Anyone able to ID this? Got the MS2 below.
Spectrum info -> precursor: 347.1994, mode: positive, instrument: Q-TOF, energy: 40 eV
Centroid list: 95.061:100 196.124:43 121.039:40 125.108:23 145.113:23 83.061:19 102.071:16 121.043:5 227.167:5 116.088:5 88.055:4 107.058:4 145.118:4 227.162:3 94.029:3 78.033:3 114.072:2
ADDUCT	[M+H]+
FORMULA	C17H23FN6O
SMILES	CN(CC1CC(F)CN1Cc1nccn1C)C(=O)Nc1cccnc1
